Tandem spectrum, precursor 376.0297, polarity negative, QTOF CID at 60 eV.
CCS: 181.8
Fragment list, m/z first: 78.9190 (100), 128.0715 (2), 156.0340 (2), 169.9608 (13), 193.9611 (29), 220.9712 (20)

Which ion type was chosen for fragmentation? [M-H]-. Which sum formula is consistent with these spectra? C16H16BrN3O3. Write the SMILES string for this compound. O=C(O)C1CCCN(C(=O)c2cnn(-c3ccc(Br)cc3)c2)C1.
